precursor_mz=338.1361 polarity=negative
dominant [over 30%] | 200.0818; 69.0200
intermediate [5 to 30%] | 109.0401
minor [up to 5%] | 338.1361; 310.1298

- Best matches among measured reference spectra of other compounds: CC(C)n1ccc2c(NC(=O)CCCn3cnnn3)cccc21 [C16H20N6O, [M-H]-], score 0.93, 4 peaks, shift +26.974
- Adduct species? [M-H]-
- Suggest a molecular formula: C16H17N7O2
- Identify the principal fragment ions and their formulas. 109.0401 C5H5N2O-; 69.0200 CHN4-
- Anyone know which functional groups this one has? amide, ketone, benzene ring, imidazole
- Predicted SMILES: Cn1ccnc1C(=O)c1cccc(NC(=O)CCCn2cnnn2)c1
- Instrument: Orbitrap ID-X
- Energy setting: NCE 20%
